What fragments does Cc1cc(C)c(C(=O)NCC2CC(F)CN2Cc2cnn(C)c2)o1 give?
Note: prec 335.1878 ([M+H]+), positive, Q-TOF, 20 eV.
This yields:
strong (>30%): 95.0612 191.1183 335.1887
medium (5-30%): 145.0779 253.1354
weak (<5%): 109.0650 239.1209
Collision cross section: 180.0
